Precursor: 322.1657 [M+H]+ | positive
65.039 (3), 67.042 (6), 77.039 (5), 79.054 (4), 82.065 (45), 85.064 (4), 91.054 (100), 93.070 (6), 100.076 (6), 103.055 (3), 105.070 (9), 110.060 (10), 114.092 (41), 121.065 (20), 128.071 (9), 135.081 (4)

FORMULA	C17H23NO5
FRAGMENTS	114.092 C6H12NO+, 91.054 C7H7+, 82.065 C5H8N+
RDBE	7
SMILES	COCC1(C(=O)O)CCCN1C(=O)CCc1ccccc1OC
INSTRUMENT	Bruker timsTOF Pro 2
COLLISION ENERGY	60 eV
CCS	167.2
